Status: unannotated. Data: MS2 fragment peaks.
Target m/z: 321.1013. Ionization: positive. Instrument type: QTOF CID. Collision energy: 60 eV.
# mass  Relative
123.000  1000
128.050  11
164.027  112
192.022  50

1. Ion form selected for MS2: [M+H]+
2. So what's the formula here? C16H17ClN2O3
3. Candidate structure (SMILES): Cn1c(C(=O)N2CCC(C)(C(=O)O)C2)c(Cl)c2ccccc21
4. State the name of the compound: 1-(3-chloro-1-methyl-1H-indole-2-carbonyl)-3-methylpyrrolidine-3-carboxylic acid
